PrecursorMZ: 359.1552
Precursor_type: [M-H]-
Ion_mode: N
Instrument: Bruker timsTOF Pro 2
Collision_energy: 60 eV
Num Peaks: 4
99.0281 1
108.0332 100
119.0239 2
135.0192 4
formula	C18H24N4O2S
smiles	COc1ccc(NC(=O)N2CCCC(c3nc(C(C)C)cs3)C2)cn1
name	N-(6-methoxypyridin-3-yl)-3-[4-(propan-2-yl)-1,3-thiazol-2-yl]piperidine-1-carboxamide
